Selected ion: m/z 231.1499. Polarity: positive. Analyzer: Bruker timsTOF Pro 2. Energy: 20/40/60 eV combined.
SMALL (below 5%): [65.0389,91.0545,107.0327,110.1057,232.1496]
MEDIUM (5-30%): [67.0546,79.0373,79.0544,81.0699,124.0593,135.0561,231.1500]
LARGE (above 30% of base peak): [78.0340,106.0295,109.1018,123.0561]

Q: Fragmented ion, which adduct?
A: [M+H-H2O]+
Q: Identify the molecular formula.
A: C14H20N2O2
Q: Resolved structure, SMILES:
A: O=C(NCC1(O)CCCCCC1)c1ccccn1
